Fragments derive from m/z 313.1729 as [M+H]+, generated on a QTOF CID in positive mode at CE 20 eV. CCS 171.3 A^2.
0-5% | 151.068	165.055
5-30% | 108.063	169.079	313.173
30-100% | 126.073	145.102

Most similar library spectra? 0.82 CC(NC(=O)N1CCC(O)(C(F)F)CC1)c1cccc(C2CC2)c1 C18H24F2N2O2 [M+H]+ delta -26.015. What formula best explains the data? C16H22F2N2O2. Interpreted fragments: 169.079 C5H11F2N2O2+, 126.073 C4H10F2NO+, 108.063 C4H8F2N+. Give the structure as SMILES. Cc1ccc2c(c1)C(NC(=O)N(CCO)CC(F)F)CCC2.
